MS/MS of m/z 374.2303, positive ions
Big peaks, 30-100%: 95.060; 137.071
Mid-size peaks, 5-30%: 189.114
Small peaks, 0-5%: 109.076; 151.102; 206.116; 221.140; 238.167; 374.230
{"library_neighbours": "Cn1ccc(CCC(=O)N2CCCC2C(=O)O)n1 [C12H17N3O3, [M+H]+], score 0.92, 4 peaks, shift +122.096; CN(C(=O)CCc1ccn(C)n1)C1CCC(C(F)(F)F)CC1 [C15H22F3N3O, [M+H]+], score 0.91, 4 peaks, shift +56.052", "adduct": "[M+H]+", "formula": "C18H27N7O2", "fragments": "189.114 C10H13N4+; 137.071 C7H9N2O+; 95.060 C5H7N2+", "rdbe": "9", "groups": "amide; methoxy; pyrrolidine; imidazole; pyrimidine", "smiles": "COC1CN(c2ccnc(N(C)C)n2)CC1NC(=O)CCc1nccn1C", "instrument": "Bruker timsTOF Pro 2", "collision_energy": "40 eV", "ccs": "186.5"}
